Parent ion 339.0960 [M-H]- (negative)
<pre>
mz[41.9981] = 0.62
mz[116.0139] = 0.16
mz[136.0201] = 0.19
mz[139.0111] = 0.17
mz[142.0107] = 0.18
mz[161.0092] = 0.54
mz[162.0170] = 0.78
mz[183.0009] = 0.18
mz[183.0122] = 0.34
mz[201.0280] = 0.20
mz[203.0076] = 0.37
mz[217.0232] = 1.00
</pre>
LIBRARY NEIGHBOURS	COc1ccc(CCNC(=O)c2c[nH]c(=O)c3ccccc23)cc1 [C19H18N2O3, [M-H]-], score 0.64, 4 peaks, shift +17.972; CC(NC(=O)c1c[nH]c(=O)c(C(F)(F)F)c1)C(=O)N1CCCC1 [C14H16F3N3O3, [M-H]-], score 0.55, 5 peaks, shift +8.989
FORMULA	C16H15F3N2O3
FRAGMENTS	217.0232 C8H4F3N2O2-, 203.0076 C7H2F3N2O2-, 162.0170 C6H3F3NO-, 161.0092 C6H2F3NO-, 41.9981 CNO-
DIAGNOSTIC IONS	41.9981 = cyanate
SMILES	C(NC(=O)c1c[nH]c(=O)c(C(F)(F)F)c1)C(C)(O)c1ccccc1
INSTRUMENT	Orbitrap ID-X
COLLISION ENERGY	60% (normalized)
